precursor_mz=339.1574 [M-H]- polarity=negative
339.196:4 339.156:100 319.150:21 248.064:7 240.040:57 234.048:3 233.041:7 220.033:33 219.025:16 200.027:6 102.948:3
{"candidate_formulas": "C17H20N6O2 (-0.3 ppm), C19H23F3O2 (-1.0 ppm), C14H29FN2O2S2 (-2.3 ppm), C15H30FO3PS (+2.8 ppm); 24 CHNOPSFCl formulas within 5 ppm", "formula": "C19H23F3O2", "precursor_ion": "C19H22F3O2-", "fragments": "319.150 C19H21F2O2-", "smiles": "CCCCCCCCC=C1C=C(C(F)(F)F)c2cc(O)c(O)cc21", "name": "(E/Z)-E64FC26", "instrument": "Orbitrap ID-X", "collision_energy": "stepped or merged NCE 20/45/60"}
